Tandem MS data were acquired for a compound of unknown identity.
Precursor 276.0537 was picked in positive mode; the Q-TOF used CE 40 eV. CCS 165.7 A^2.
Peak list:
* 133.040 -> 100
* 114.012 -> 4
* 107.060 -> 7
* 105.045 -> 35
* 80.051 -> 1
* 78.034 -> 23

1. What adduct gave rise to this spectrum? [M+H]+
2. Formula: C13H10ClN3O2
3. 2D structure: Cn1cc(C#N)cc1C(=O)Nc1ccc(Cl)cc1O
